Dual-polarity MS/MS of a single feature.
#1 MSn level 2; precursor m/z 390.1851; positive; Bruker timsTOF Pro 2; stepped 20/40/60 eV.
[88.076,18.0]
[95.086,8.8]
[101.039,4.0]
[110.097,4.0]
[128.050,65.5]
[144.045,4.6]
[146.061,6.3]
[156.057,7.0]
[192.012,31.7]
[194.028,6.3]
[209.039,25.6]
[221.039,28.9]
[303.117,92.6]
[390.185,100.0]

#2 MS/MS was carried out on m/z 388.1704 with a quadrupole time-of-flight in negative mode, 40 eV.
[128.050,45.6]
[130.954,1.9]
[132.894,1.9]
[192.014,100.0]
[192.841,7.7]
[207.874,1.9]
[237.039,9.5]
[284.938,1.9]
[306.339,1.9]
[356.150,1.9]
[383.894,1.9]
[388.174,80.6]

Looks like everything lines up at 389.1778 from 390.1851 as [M+H]+; 389.1777 from 388.1704 as [M-H]- neutral.
Assigned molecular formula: C20H27N3O3S. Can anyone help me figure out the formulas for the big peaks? from the [M+H]+ precursor, 303.117 C16H19N2O2S+; 192.012 C9H6NO2S+; 128.050 C9H6N+; 95.086 C7H11+; 88.076 C4H10NO+. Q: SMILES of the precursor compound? N1(C2(CNS(=O)(=O)c3cccc4cnccc34)CCCCC2)CCOCC1.
